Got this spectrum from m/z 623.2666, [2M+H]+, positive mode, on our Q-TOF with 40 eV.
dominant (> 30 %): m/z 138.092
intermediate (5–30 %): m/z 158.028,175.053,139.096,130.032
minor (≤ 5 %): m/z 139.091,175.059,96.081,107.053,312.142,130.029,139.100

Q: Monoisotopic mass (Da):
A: 311.1304
Q: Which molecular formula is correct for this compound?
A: C14H21N3O3S
Q: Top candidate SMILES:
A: CC(=O)N1CSCC1C(=O)NC(C)(C)c1c(C)noc1C
